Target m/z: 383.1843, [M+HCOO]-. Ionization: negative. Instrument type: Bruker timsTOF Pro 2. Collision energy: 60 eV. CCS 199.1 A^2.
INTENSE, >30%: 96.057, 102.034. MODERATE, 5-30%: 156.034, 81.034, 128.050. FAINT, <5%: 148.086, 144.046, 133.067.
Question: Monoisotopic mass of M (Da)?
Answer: 338.1855
Question: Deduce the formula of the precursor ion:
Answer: C19H23N6O3-
Question: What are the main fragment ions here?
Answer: 148.086 C8H10N3-; 128.050 C9H6N-; 102.034 C7H4N-; 96.057 C4H6N3-; 81.034 C5H5O-
Question: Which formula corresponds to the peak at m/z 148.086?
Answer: C8H10N3-
Question: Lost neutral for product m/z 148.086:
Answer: C11H13N3O3
Question: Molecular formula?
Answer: C18H22N6O
Question: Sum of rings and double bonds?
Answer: 11
Question: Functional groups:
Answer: nitrile; urea; benzene ring
Question: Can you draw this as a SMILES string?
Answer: CCc1nc2n(n1)CCCC2NC(=O)NC(C)c1cccc(C#N)c1
Question: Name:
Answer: 1-[1-(3-cyanophenyl)ethyl]-3-{2-ethyl-5H,6H,7H,8H-[1,2,4]triazolo[1,5-a]pyridin-8-yl}urea
